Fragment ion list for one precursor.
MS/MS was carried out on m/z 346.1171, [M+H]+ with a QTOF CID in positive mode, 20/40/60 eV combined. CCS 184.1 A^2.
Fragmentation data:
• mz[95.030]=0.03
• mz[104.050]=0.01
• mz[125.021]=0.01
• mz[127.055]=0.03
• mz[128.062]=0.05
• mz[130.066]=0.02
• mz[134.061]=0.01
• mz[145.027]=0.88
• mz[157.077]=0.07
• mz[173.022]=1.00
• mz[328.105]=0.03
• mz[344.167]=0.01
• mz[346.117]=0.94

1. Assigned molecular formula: C18H14F3N3O
2. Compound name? N-(3-methyl-5-phenyl-1H-pyrazol-4-yl)-3-(trifluoromethyl)benzamide
3. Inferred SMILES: Cc1n[nH]c(-c2ccccc2)c1NC(=O)c1cccc(C(F)(F)F)c1
